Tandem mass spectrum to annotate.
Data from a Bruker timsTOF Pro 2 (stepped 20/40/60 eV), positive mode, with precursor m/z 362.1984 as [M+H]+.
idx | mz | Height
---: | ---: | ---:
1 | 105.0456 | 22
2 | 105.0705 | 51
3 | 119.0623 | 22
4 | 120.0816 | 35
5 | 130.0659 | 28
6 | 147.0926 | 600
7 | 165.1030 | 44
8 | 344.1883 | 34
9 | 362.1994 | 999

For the [M+H]+ case the neutral comes to 362.1984 - 1.0073 = 361.1911 Da.
10 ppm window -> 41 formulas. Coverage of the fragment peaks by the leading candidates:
C18H24FN5O2 -0.8 ppm, 96%
C19H28N3O2P -2.2 ppm, 96%
C21H23N5O +2.4 ppm, 97%
C14H28N5O4P +8.9 ppm, 97%
Candidate C21H23N5O preferred (+2.4 ppm, RDBE 13); candidates such as C14H28N5O4P achieve the same coverage only with more heteroatom kinds.
Major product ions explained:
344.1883 C21H22N5+, loss of water (H2O)
147.0926 C9H11N2+, loss of C12H13N3O
105.0705 C8H9+, loss of C13H15N5O
Suggested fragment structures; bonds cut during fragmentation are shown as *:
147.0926 *c1cc(N2CCCC2)ccn1
105.0705 *CCc1ccccc1
Our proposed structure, O=C(Nc1ccnn1CCc1ccccc1)c1cc(N2CCCC2)ccn1, matches the formula C21H23N5O.
